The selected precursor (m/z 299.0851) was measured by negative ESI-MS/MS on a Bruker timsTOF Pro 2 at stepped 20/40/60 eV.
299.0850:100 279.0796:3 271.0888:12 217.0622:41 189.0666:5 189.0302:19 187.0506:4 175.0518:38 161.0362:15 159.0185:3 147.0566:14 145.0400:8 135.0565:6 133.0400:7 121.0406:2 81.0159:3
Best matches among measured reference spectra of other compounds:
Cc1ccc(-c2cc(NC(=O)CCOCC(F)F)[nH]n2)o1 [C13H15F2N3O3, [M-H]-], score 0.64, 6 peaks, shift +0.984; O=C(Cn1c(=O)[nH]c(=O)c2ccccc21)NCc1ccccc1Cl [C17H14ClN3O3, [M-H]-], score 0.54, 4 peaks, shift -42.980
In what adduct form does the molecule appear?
[M-H]-
Candidate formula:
C13H14F2N2O4
Any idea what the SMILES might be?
O=C(CCOCC(F)F)Nc1ccc2c(c1)OCC(=O)N2
